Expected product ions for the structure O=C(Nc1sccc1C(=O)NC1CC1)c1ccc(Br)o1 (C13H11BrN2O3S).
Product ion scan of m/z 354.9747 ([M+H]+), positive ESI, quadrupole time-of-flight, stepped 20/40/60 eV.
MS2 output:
Product m/z;Intensity;label
297.9172;100.0;C10H5BrNO3S+
172.9237;77.8;C5H2BrO2+
191.0044;22.2;
151.9808;9.2;C6H2NO2S+
116.9338;8.8;C3H2Br+
218.9998;6.7;
135.0142;3.1;C7H5NS+
163.0092;2.4;
217.9915;2.1;C10H4NO3S+
